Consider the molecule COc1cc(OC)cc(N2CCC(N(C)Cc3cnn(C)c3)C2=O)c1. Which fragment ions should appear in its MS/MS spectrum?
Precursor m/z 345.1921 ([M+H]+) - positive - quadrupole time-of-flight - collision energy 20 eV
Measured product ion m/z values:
faint (<5%): 235.1447 [C13H19N2O2+] 260.1396. moderate (5-30%): 178.0869 [C10H12NO2+] 249.1237 [C13H17N2O3+] 345.1924 [C18H25N4O3+]. intense (>30%): 95.0608 [C5H7N2+] 263.1397 [C14H19N2O3+].
CCS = 180.0
